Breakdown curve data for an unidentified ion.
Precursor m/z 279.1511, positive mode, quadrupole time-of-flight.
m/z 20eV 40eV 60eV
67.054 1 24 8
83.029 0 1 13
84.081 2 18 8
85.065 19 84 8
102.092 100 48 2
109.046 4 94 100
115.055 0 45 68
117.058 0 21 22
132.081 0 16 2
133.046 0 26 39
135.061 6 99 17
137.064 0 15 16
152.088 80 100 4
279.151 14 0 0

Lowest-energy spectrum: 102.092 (C5H12NO+) on top. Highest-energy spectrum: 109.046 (C7H6F+) on top.
Adduct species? [M+H]+. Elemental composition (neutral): C15H19FN2O2. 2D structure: C1C(NC(=O)NCC2CCCO2)C1c1ccccc1F. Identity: 3-[2-(2-fluorophenyl)cyclopropyl]-1-[(oxolan-2-yl)methyl]urea.
